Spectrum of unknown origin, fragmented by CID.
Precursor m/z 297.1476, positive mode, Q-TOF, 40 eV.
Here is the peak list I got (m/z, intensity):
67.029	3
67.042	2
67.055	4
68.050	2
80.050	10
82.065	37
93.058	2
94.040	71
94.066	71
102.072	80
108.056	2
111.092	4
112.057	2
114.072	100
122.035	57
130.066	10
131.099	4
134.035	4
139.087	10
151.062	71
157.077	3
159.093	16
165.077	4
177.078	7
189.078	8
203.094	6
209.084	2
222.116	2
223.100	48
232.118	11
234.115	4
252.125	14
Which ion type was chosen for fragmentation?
[M+H]+
Mass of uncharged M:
296.1397
Any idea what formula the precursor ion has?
C12H18FN6O2+
Formula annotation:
C12H17FN6O2
Proposed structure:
C(=O)(NCC1CC(F)CN1CC(N)=O)c1nccnc1N
